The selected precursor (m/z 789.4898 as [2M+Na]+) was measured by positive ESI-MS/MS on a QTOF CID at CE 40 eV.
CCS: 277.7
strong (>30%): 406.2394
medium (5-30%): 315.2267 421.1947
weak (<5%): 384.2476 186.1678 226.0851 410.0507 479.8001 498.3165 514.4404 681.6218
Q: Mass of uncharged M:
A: 383.2494
Q: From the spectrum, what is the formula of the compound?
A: C21H37NO3S
Q: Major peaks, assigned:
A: 406.2394 C21H37NNaO3S+
Q: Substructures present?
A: amide, sulfone, piperidine
Q: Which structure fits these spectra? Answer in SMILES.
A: CCC(C)(C)C1CCC2(CC1)CC2C(=O)N1CCC(S(=O)(=O)CC)CC1
Q: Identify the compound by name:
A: 4-(ethanesulfonyl)-1-[6-(2-methylbutan-2-yl)spiro[2.5]octane-1-carbonyl]piperidine
